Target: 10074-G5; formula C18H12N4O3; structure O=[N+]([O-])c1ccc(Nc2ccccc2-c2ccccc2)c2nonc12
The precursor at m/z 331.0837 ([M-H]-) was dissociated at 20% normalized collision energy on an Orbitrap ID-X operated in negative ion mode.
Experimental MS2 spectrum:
[116.025, 100] "C6H2N3-"; [119.025, 5] "C6H3N2O-"; [162.018, 16] "C6H2N4O2-"; [193.077, 7]; [208.051, 30] "C12H6N3O-"; [271.087, 5] "C18H11N2O-"; [284.082, 46] "C18H10N3O-"; [285.090, 61] "C18H11N3O-"; [301.084, 6] "C18H11N3O2-"; [331.082, 97] "C18H11N4O3-".
